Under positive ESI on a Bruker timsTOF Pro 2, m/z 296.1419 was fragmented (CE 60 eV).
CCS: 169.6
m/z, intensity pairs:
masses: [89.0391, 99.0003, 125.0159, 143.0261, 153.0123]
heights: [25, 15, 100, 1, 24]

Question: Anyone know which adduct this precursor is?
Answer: [M+H]+
Question: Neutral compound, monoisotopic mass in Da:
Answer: 295.1339
Question: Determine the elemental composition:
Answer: C16H22ClNO2
Question: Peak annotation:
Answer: 125.0159 C7H6Cl+, 89.0391 C7H5+
Question: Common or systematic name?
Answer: 1-(4-chloro-3-methylbenzoyl)-6,6-dimethylazepan-4-ol
Question: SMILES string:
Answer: Cc1cc(C(=O)N2CCC(O)CC(C)(C)C2)ccc1Cl
